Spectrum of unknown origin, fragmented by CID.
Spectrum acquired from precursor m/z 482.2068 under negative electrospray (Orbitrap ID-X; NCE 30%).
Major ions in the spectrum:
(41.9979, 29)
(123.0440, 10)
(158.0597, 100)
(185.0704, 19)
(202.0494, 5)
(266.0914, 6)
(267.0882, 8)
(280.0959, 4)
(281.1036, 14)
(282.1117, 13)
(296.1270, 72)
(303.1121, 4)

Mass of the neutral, [M-H]- basis: 482.2068 + 1.0073 = 483.2141 Da
Mass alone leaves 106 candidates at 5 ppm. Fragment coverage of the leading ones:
C22H26FN9O3 -0.4 ppm, 100%
C24H29F4N3O3 -0.9 ppm, 98%
C23H30N7O3P -1.4 ppm, 100%
C29H29N3O4 -3.6 ppm, 100%
Result: C29H29N3O4 (-3.6 ppm, RDBE 17). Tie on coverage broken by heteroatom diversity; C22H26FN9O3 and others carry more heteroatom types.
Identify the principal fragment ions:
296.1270 C18H18NO3-, loss of C11H10N2O
282.1117 C17H16NO3-, loss of C12H12N2O
281.1036 C17H15NO3-, loss of C12H13N2O
185.0704 C11H9N2O-, loss of C18H19NO3
158.0597 C10H8NO-, loss of C19H20N2O3
123.0440 C7H7O2-, loss of C22H21N3O2
41.9979 CNO-, loss of C28H28N2O3; cyanate
Predicted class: Isoquinolones and derivatives
Match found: C29H29N3O4 / COc1ccc(C2C(C(=O)NCCc3c[nH]c4ccccc34)c3ccccc3C(=O)N2C)cc1OC
